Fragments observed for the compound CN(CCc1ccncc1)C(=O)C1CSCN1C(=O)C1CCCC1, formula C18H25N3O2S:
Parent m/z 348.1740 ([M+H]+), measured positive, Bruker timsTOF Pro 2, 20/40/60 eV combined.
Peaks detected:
| m/z | rel. int. |
|---|---|
| 77.040 | 24 |
| 88.023 | 83 |
| 97.066 | 69 |
| 106.066 | 999 |
| 147.059 | 42 |
| 184.079 | 149 |
| 212.074 | 311 |
| 243.117 | 28 |
| 252.117 | 33 |
| 348.175 | 140 |
Ion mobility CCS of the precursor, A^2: 178.5
